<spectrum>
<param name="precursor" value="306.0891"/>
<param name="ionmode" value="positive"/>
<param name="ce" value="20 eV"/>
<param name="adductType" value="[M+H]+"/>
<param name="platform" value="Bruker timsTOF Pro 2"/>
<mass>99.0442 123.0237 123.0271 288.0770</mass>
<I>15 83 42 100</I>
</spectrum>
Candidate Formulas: C8H20ClN3O5S (+2.0 ppm), C14H12FN3O4 (+2.1 ppm), C12H17FNO5P (-3.3 ppm), C11H16ClF4NO2 (+4.1 ppm); 54 CHNOPSFCl formulas within 10 ppm
Formula: C14H12FN3O4
Precursor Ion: C14H13FN3O4+
Rdbe: 10
Smiles: O=C(NC1CC(C(=O)O)C1)c1noc(-c2cccc(F)c2)n1
